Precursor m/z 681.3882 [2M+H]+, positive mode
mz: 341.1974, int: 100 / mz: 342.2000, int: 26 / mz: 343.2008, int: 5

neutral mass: 340.1899
formula: C19H24N4O2
fragments: 341.1974 C19H25N4O2+
instrument: Bruker timsTOF Pro 2
collision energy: 40 eV
ccs: 256.5
